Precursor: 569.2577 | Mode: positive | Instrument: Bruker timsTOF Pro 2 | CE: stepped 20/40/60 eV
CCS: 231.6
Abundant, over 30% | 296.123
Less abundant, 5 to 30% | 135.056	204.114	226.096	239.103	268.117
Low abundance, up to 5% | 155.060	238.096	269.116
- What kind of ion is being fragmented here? [2M+Na]+
- What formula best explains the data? C12H15N7O
- What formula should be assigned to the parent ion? C24H30N14NaO2+
- What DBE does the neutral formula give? 9
- Substructures: amide; pyrrolidine; pyrazole
- Which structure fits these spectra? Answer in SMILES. O=C(c1cc2n(n1)CCC2)N1CCCC1c1nnn[nH]1
